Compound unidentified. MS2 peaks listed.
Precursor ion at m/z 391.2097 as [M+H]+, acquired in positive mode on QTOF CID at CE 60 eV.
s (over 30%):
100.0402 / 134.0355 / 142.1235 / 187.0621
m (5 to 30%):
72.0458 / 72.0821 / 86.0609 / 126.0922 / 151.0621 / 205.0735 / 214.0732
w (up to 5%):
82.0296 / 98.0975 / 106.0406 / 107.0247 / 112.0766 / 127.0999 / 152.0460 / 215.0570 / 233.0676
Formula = C18H26N6O4
Smiles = CC(NC(=O)CCC(=O)Nc1ccc2[nH]c(=O)[nH]c2n1)C(C)N1CCOCC1
